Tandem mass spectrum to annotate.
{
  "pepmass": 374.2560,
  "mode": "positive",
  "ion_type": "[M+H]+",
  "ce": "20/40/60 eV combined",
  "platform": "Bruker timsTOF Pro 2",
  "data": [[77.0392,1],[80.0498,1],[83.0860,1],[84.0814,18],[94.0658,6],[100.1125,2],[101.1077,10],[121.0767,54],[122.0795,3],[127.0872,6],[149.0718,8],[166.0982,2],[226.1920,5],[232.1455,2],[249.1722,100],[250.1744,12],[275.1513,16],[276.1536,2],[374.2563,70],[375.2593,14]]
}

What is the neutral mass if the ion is [M+H]+? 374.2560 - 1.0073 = 373.2487 Da.
Accurate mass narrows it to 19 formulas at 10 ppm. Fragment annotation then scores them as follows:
C12H33ClFN9O +1.8 ppm, 49%
C11H33FN9O2P +2.2 ppm, 63%
C20H31N5O2 +2.5 ppm, 88%
C20H39NOS2 +3.8 ppm, 55%
C15H32ClN9 +4.8 ppm, 84%
Record: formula C20H31N5O2; mass accuracy +2.5 ppm; RDBE 8; chosen by fragment support.
Reading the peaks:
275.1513 C14H19N4O2+, loss of C6H13N
249.1722 C13H21N4O+, loss of C7H11NO
121.0767 C7H9N2+, loss of C13H23N3O2
101.1077 C5H13N2+, loss of C15H19N3O2
84.0814 C5H10N+, loss of C15H22N4O2; tetrahydropyridinium (piperidine type)
Substructure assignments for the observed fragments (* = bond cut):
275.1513 *C(=O)NC1CCN(C(=O)C2CCc3cn[nH]c3C2)CC1
249.1722 *NC1CCN(C(=O)C2CCc3cn[nH]c3C2)CC1
121.0767 *C1CCc2cn[nH]c2C1
101.1077 *NC1CCN(*)CC1
Structure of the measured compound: 3-cyclohexyl-1-[1-(4,5,6,7-tetrahydro-1H-indazole-6-carbonyl)piperidin-4-yl]urea, C20H31N5O2, O=C(NC1CCCCC1)NC1CCN(C(=O)C2CCc3cn[nH]c3C2)CC1.
